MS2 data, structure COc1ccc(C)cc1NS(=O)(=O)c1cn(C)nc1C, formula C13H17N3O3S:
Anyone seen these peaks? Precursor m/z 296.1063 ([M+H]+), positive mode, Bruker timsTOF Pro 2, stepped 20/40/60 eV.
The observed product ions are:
77.039 7 <C6H5+>
81.045 4 <C4H5N2+>
91.055 5 <C7H7+>
93.058 18 <C6H7N+>
94.065 22 <C6H8N+>
95.061 13 <C5H7N2+>
96.068 28 <C5H8N2+>
108.081 10 <C7H10N+>
122.060 55 <C7H8NO+>
136.076 7 <C8H10NO+>
137.084 100 <C8H11NO+>
296.107 15 <C13H18N3O3S+>
CCS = 166.4
